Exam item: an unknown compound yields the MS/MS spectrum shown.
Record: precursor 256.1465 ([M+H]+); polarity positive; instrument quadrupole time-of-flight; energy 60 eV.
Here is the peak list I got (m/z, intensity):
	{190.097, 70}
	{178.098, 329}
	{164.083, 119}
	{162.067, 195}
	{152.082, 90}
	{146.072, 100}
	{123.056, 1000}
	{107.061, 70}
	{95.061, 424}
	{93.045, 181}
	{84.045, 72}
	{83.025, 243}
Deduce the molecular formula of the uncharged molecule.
C12H18FN3O2
Can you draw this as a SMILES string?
C1CCN(c2nc(C)cc(OC)n2)CC1(F)CO
